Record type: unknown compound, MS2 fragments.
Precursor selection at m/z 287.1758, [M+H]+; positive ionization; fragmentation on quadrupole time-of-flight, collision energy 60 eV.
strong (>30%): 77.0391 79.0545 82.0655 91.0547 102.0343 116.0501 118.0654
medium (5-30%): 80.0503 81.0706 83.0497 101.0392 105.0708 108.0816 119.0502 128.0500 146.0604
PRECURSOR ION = C17H23N2O2+
DIAGNOSTIC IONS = 77.0391 = phenyl
FORMULA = C17H22N2O2
RDBE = 8
SMILES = N#Cc1cccc(OCCN2CCC3CCC(O)C2C3)c1
